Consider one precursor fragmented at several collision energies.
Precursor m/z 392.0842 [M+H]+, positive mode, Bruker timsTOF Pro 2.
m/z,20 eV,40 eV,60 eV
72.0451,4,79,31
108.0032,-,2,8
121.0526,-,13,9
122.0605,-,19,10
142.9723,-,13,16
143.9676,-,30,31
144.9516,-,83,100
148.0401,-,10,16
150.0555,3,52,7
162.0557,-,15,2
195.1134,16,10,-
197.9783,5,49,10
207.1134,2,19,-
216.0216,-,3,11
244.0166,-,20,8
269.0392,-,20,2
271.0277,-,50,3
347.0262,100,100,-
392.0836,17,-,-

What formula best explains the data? C18H18ClN3O3S
Can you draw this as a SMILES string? o1ncc(CNc2cc(C(=O)N(C)C)ccc2OC)c1-c1ccc(Cl)s1
What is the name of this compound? 3-({[5-(5-chlorothiophen-2-yl)-1,2-oxazol-4-yl]methyl}amino)-4-methoxy-N,N-dimethylbenzamide
